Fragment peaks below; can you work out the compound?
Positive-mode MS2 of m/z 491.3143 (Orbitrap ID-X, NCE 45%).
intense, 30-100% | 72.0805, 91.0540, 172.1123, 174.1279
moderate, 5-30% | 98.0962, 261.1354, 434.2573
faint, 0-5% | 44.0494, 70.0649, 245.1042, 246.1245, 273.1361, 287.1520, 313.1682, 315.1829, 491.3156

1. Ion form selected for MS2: [M+H]+
2. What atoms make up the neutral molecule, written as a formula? C28H38N6O2
3. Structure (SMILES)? N(c1nc(N2CCCN(C)CC2)nc2cc(OC)c(OC)cc12)C1CCN(Cc2ccccc2)CC1
